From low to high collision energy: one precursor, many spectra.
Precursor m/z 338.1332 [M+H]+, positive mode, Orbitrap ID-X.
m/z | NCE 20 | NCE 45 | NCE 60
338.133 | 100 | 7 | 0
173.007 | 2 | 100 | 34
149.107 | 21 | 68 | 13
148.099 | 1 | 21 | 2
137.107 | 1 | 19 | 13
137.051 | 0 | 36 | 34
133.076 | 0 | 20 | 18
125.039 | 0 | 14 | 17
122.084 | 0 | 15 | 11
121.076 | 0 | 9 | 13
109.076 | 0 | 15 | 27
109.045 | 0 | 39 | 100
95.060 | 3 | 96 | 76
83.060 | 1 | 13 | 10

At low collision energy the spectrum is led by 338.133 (C16H21FN3O2S+); at high energy, 109.045 (C7H6F+) takes over.
fragments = 173.007 C7H6FO2S+, 149.107 C9H13N2+, 148.099 C9H12N2+, 137.107 C8H13N2+, 133.076 C8H9N2+, 122.084 C7H10N2+, 121.076 C7H9N2+, 109.076 C6H9N2+
formula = C16H20FN3O2S
smiles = Cc1cc(F)ccc1S(=O)(=O)N1CCCC(c2cnn(C)c2)C1
